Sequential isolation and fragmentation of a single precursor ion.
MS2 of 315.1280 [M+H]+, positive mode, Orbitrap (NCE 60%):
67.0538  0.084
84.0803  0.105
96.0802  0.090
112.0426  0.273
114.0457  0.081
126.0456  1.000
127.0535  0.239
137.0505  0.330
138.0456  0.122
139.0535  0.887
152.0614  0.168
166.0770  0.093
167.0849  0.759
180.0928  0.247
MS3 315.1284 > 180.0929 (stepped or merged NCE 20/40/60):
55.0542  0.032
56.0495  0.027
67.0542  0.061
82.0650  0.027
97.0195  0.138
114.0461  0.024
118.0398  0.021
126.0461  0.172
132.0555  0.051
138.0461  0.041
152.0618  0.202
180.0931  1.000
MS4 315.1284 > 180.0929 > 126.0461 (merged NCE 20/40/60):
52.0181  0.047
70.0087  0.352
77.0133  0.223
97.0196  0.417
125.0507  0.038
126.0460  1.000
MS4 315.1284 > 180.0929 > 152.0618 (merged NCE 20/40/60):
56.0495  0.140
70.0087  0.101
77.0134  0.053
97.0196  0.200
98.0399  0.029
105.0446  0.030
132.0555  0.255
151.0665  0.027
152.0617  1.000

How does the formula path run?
C13H20FN4O2S+ -(C4H9NO2S)-> C9H11FN3+ -(C4H6)-> C5H5FN3+
C13H20FN4O2S+ -(C4H9NO2S)-> C9H11FN3+ -(C2H4)-> C7H7FN3+
FORMULA: C13H19FN4O2S
SMILES: C1(N(C)S(=O)(=O)C2CC2)CCCN(c2ncncc2F)C1
NAME: N-[1-(5-fluoropyrimidin-4-yl)piperidin-3-yl]-N-methylcyclopropanesulfonamide
